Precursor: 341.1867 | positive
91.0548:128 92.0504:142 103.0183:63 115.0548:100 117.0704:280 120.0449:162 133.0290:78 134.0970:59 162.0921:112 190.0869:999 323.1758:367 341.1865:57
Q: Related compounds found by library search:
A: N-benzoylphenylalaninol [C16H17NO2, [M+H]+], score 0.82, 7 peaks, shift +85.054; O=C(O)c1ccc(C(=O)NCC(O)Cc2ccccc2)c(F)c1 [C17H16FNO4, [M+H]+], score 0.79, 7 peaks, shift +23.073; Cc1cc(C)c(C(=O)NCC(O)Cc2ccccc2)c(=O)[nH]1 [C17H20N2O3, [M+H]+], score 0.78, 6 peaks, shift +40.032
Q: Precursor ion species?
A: [M+H]+
Q: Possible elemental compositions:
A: C20H24N2O3 (+2.1 ppm), C18H29O4P (-2.7 ppm), C10H22F2N8O3 (+3.3 ppm), C16H30ClFO4 (-6.6 ppm); 41 CHNOPSFCl formulas within 10 ppm
Q: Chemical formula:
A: C20H24N2O3
Q: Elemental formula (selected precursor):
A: C20H25N2O3+
Q: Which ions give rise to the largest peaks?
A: 323.1758 C20H23N2O2+, 190.0869 C11H12NO2+, 120.0449 C7H6NO+, 117.0704 C9H9+, 92.0504 C6H6N+
Q: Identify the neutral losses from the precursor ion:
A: H2O (water) to 323.1758
Q: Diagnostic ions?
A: 91.0548 = benzyl/tropylium
Q: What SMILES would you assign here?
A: CCCNC(=O)c1cccc(C(=O)NCC(O)Cc2ccccc2)c1
Q: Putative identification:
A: N1-(2-hydroxy-3-phenylpropyl)-N3-propylbenzene-1,3-dicarboxamide
Q: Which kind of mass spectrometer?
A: Bruker timsTOF Pro 2
Q: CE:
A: 20/40/60 eV combined
Q: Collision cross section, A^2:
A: 192.0
